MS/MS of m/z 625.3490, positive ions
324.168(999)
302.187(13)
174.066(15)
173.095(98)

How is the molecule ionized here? [2M+Na]+. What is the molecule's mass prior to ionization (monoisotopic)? 301.1790. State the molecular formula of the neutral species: C17H23N3O2. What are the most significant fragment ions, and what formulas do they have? 324.168 C17H23N3NaO2+. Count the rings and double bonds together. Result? 8. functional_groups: methoxy, benzene ring. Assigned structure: C(C)c1ccc(OCc2nnc(C3CCC3)n2C)c(OC)c1. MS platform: Bruker timsTOF Pro 2. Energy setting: stepped 20/40/60 eV. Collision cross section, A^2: 255.1.
